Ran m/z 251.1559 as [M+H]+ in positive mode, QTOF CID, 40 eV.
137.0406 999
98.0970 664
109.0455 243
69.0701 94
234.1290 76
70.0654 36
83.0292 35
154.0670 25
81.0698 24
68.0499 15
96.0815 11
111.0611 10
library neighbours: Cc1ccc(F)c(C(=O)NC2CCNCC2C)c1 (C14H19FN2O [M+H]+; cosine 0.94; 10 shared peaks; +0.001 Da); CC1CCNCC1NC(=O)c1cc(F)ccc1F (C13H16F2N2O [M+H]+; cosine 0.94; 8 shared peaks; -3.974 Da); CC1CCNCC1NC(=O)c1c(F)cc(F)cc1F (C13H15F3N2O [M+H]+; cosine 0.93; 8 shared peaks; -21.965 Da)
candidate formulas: C14H19FN2O (+1.9 ppm), C12H24FO2P (-4.7 ppm), C13H24ClFO (-5.4 ppm); 9 CHNOPSFCl formulas within 10 ppm
formula: C14H19FN2O
precursor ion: C14H20FN2O+
fragments: 234.1290 C14H17FNO+; 137.0406 C8H6FO+; 109.0455 C7H6F+; 98.0970 C6H12N+; 70.0654 C4H8N+; 69.0701 C5H9+
neutral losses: H3N (ammonia) to 234.1290
smiles: Cc1ccc(F)c(C(=O)NC2CNCCC2C)c1
name: 2-fluoro-5-methyl-N-(4-methylpiperidin-3-yl)benzamide
